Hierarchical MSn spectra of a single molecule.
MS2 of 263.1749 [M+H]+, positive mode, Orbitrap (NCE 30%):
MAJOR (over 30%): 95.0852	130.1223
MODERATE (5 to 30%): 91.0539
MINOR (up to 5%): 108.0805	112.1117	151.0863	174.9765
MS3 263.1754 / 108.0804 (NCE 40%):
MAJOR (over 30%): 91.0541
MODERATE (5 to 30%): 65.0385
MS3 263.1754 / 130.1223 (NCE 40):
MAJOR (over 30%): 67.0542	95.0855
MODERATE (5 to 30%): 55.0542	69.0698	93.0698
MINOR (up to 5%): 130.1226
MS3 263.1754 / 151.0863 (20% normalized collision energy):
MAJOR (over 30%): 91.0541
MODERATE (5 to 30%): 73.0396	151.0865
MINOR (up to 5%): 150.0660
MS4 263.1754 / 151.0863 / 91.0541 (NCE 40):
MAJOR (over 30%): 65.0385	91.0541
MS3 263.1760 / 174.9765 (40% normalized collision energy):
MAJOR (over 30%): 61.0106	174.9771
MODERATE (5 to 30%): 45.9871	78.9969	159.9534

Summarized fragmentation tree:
C15H23N2O2+, minus C8H13NO2 gives C7H10N+
C15H23N2O2+, minus C8H7NO gives C7H16NO+
C15H23N2O2+, minus C7H12O gives C8H11N2O+, minus CH4N2O gives C7H7+
formula: C15H22N2O2
smiles: O=C(NCc1ccccc1)NC1CCCCC1CO
